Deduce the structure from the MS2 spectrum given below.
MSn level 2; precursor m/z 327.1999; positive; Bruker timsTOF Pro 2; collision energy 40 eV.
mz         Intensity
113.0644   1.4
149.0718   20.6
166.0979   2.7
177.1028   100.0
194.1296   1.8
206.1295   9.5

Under [M+H]+, neutral M equals 327.1999 - 1.0073 = 326.1926 Da.
Formula: C16H24F2N4O, +2.5 ppm, RDBE 6 (one of 25 candidates at 10 ppm).
Working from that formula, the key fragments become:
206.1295 C11H16N3O+, loss of C5H9F2N
177.1028 C10H13N2O+, loss of C6H12F2N2
149.0718 C8H9N2O+, loss of C8H16F2N2
Structural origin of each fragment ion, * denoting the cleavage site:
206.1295 *CNC(=O)c1ccc(N(CC)CC)nc1
177.1028 *C(=O)c1ccc(N(CC)CC)nc1
Answer: C16H24F2N4O, C(NC(=O)c1ccc(N(CC)CC)nc1)C1CCNCC1(F)F
